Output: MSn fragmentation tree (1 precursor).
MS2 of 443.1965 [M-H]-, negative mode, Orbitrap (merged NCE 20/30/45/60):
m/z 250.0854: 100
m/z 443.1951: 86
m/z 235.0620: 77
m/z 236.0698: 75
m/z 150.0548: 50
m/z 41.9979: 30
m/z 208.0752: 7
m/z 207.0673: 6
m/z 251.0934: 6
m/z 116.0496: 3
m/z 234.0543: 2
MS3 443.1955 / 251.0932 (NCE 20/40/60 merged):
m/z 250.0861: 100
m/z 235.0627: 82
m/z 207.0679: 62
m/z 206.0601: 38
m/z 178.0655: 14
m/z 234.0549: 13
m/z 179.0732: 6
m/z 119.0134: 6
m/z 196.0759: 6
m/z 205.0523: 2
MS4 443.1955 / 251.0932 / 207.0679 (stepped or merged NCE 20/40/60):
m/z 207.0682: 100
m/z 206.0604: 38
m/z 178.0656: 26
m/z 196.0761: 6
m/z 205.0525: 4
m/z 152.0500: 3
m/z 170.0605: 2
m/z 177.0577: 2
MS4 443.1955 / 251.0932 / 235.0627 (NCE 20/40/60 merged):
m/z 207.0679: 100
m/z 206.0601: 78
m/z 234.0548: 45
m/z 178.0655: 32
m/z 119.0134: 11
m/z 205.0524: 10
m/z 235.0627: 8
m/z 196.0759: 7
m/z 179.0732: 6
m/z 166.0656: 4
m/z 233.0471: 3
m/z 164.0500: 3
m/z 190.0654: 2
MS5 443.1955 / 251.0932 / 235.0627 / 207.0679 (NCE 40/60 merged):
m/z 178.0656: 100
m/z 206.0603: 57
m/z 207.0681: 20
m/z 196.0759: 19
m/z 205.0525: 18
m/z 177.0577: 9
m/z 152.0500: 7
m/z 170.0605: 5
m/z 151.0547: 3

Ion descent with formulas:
C27H27N2O4-, minus C11H14NO2 gives C16H13NO2-, minus C2H4O gives C14H9NO-
C27H27N2O4-, minus C11H14NO2 gives C16H13NO2-, minus CH4 gives C15H9NO2-, minus CO gives C14H9NO-
- Anyone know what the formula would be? C27H28N2O4
- Tentative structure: CCOc1ccc(C(CNC(=O)c2cccc(OC)c2)c2c[nH]c3ccccc23)cc1OC
